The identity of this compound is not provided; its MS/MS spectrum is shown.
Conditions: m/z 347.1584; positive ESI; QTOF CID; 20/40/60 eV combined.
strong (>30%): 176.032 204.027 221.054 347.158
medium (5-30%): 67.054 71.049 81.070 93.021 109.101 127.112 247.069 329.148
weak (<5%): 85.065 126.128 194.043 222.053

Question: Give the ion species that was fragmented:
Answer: [M+H]+
Question: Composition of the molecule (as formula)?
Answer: C16H21F3N2O3
Question: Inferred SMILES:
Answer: CC(CCC1CCCO1)NC(=O)c1cccc(OCC(F)(F)F)n1
Question: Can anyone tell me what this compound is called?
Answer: N-[4-(oxolan-2-yl)butan-2-yl]-6-(2,2,2-trifluoroethoxy)pyridine-2-carboxamide
